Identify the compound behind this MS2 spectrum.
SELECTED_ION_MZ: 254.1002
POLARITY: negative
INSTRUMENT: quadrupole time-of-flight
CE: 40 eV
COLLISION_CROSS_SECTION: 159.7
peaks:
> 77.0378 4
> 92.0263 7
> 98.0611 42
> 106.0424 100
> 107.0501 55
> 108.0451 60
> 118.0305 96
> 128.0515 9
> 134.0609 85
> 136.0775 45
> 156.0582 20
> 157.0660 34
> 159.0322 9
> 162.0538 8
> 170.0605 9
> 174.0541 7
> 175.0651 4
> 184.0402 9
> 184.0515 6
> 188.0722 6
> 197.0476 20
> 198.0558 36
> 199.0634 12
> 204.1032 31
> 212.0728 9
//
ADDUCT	[M-H]-
NEUTRAL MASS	255.1071
PRECURSOR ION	C13H14F2NO2-
FRAGMENTS	204.1032 C12H14NO2-; 199.0634 C12H9NO2-; 198.0558 C12H8NO2-; 134.0609 C8H8NO-; 108.0451 C6H6NO-; 107.0501 C7H7O-; 106.0424 C7H6O-; 98.0611 C5H8NO-
FORMULA	C13H15F2NO2
RDBE	6
SMILES	c1(O)cccc(CN(C)C(=O)C2C(C)C2(F)F)c1
